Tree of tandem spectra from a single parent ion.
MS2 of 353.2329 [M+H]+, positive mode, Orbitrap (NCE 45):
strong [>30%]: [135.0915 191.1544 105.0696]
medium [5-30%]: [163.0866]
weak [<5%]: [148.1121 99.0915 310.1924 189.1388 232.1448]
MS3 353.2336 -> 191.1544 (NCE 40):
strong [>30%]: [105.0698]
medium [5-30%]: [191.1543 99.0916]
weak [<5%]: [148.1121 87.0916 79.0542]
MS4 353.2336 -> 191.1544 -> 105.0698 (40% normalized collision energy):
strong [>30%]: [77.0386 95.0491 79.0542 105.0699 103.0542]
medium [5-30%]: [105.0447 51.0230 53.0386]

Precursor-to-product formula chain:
C21H29N4O+ -(C9H10N2O)-> C12H19N2+ -(C4H10N2)-> C8H9+
FORMULA: C21H28N4O
SMILES: O=C(Cc1cnn2c1CCCC2)N1CCN(CCc2ccccc2)CC1
